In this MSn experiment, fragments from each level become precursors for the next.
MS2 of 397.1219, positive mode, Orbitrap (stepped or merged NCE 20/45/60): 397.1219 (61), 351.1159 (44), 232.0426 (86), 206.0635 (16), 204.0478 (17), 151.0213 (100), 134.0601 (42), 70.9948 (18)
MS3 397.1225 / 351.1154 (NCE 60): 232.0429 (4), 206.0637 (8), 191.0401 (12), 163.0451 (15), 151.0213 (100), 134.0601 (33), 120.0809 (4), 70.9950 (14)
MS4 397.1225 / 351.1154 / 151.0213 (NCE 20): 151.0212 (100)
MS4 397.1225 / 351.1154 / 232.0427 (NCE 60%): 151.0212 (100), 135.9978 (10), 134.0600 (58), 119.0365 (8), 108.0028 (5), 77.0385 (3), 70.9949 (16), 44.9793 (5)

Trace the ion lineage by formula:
C21H21N2O4S+, minus CH2O2 gives C20H19N2O2S+, minus C8H9N gives C12H10NO2S+
Question: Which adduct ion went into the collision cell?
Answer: [M+H]+
Question: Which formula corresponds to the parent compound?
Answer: C21H20N2O4S
Question: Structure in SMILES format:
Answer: COc1cccc(-c2nc(C)c(C(=O)NC(Cc3ccccc3)C(=O)O)s2)c1
Question: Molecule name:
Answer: EiM08-12838
